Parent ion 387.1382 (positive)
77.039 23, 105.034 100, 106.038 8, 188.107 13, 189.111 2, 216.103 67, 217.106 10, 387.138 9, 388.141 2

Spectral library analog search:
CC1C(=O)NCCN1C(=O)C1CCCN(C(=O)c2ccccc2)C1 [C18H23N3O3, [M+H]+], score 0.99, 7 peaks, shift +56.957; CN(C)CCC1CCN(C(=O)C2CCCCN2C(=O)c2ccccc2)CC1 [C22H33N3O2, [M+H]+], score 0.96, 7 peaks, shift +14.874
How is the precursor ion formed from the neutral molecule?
[M+H]+
Which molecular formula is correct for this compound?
C20H22N2O4S
Structure, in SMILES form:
CS(=O)(=O)c1ccccc1NC(=O)C1CCCN(C(=O)c2ccccc2)C1
Instrument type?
Bruker timsTOF Pro 2
CE:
20/40/60 eV combined
Collision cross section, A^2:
189.2
